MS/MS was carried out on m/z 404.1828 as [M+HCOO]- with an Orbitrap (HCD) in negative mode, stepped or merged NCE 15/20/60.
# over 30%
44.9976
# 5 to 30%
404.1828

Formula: C19H25N3O4
Rdbe: 9
Smiles: O=C(NCC1CC(=O)N(c2ccc3c(c2)OCO3)C1)NC1CCCCC1
